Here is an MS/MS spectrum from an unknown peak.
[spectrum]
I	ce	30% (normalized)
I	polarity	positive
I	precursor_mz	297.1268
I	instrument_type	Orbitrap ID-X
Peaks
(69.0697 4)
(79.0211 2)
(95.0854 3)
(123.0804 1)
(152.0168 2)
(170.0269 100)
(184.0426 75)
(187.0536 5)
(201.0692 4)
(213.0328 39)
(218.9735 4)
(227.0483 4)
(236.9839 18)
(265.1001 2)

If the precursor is [M+H]+, then M = 297.1268 - 1.0073 = 296.1195 Da.
My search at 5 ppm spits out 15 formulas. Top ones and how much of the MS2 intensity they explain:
C14H20N2O3S +0.2 ppm, 91%
C12H14F2N6O -0.6 ppm, 90%
C14H17F5O -1.5 ppm, 21%
C13H22ClFO4 +1.5 ppm, 23%
C8H21N6O2PS +3.7 ppm, 75%
best_formula=C14H20N2O3S ppm_error=+0.2 rdbe=6
Breaking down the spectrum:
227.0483 C9H11N2O3S+, loss of C5H10
213.0328 C8H9N2O3S+, loss of C6H12
187.0536 C7H11N2O2S+, loss of C7H10O
184.0426 C8H10NO2S+, loss of C6H11NO
170.0269 C7H8NO2S+, loss of C7H13NO
Candidate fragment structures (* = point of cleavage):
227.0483 *C(=O)NCCc1nc(C(=O)OC)c(C)s1
184.0426 *CCc1nc(C(=O)OC)c(C)s1
170.0269 *Cc1nc(C(=O)OC)c(C)s1
The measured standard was methyl 2-[2-(2-cyclopropylpropanamido)ethyl]-5-methyl-1,3-thiazole-4-carboxylate (C14H20N2O3S), SMILES COC(=O)c1nc(CCNC(=O)C(C)C2CC2)sc1C.
